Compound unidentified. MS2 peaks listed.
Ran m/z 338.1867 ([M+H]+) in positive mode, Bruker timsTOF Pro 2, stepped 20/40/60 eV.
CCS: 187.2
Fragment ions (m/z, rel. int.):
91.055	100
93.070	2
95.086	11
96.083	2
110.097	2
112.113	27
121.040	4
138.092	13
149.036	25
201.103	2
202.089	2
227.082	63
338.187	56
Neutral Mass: 337.1790
Precursor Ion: C20H24N3O2+
Fragments: 227.082 C13H11N2O2+; 112.113 C7H14N+; 91.055 C7H7+
Diagnostic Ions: 91.055 = benzyl/tropylium
Formula: C20H23N3O2
Rdbe: 11
Groups: urea, benzene ring, pyridine, piperidine
Smiles: O=C(Nc1ccnc(OCc2ccccc2)c1)N1CCCC2(CC2)C1
